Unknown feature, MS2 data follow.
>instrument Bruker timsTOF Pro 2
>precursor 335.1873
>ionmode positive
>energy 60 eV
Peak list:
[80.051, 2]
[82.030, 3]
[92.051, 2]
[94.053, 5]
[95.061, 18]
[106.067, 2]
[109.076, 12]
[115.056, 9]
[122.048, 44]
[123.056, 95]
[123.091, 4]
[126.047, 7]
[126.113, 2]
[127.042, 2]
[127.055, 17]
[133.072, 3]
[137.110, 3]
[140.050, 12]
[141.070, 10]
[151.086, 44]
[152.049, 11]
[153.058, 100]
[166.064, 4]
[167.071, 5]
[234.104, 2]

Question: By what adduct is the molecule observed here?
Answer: [M+H]+
Question: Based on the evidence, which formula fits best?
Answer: C20H22N4O
Question: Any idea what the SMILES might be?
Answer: CCn1nc(C)c(C(=O)N2CC=C(c3ccc(C#N)cc3)CC2)c1C
